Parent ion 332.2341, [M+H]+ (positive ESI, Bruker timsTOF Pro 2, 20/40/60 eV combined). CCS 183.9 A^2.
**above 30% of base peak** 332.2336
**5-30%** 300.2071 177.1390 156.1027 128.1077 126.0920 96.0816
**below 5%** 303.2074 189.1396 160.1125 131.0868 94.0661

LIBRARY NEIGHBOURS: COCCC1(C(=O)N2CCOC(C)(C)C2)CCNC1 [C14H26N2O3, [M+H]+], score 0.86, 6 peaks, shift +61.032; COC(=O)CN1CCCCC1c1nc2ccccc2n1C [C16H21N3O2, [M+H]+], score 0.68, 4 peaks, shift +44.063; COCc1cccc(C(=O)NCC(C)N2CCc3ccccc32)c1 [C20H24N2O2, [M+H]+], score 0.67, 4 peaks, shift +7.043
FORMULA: C19H29N3O2
NEUTRAL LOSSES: CH4O (methanol) to 300.2071
SMILES: COCCC1(C(=O)N2CC(CN)C(c3ccccc3)C2)CCNC1
